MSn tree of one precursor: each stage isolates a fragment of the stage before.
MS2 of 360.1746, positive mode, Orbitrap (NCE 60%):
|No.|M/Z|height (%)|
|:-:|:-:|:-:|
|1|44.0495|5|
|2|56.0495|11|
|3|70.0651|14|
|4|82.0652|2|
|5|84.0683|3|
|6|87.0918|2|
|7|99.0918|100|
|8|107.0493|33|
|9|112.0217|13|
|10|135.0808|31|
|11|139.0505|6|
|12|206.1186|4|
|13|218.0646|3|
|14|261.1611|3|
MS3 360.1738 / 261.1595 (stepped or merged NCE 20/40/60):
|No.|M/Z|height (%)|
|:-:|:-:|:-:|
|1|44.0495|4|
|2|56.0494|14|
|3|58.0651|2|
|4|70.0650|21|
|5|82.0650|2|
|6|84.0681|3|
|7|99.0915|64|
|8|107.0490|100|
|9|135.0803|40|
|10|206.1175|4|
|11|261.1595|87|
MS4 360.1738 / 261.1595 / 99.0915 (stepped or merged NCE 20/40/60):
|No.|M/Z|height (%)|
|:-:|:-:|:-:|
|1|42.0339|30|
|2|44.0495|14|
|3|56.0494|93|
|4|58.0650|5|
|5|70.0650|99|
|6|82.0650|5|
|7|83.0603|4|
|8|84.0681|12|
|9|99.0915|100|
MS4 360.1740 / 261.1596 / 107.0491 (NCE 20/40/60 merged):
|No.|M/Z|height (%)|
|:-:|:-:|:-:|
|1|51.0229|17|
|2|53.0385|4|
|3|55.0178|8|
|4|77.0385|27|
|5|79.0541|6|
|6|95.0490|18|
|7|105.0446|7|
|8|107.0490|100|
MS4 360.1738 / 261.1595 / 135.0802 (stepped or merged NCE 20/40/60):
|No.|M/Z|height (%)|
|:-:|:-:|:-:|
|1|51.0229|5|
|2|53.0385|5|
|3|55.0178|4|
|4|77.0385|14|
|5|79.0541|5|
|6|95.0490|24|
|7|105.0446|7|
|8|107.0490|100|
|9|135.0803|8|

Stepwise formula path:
C19H26N3O2S+, minus C4H5NS gives C15H21N2O2+, minus C10H10O2 gives C5H11N2+
C19H26N3O2S+, minus C4H5NS gives C15H21N2O2+, minus C8H14N2O gives C7H7O+
C19H26N3O2S+, minus C4H5NS gives C15H21N2O2+, minus C6H10N2O gives C9H11O+
Q: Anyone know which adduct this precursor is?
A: [M+H]+
Q: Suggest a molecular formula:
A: C19H25N3O2S
Q: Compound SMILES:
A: N1(Cc2nc(C)cs2)CCN(C(=O)Cc2ccc(OCC)cc2)CC1
Q: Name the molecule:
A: 2-(4-ethoxyphenyl)-1-(4-((4-methylthiazol-2-yl)methyl)piperazin-1-yl)ethanone
